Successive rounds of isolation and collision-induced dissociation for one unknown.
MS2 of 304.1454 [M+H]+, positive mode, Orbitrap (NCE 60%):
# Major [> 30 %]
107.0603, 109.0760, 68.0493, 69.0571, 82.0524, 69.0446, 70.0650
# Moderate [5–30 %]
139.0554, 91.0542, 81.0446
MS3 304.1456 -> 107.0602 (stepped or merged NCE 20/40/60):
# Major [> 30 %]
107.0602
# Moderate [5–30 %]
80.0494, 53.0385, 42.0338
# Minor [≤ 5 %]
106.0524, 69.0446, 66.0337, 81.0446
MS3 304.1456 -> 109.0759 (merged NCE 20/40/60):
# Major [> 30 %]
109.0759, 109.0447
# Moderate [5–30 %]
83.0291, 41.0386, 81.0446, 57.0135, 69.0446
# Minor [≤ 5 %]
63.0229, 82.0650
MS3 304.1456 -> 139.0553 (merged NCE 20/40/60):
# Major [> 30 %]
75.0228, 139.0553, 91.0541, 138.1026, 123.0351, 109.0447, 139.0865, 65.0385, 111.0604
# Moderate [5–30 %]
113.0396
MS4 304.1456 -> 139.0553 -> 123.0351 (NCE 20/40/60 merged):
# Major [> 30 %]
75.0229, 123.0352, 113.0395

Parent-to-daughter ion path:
C16H19FN3O2+ -(C10H12FNO2)-> C6H7N2+
C16H19FN3O2+ -(C10H10FNO2)-> C6H9N2+
C16H19FN3O2+ -(C8H11N3O)-> C8H8FO+
1. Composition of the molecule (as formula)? C16H18FN3O2
2. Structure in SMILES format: CC(Oc1ccccc1F)C(=O)N1CC(Cn2ccnc2)C1
3. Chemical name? 2-(2-fluorophenoxy)-1-{3-[(1H-imidazol-1-yl)methyl]azetidin-1-yl}propan-1-one
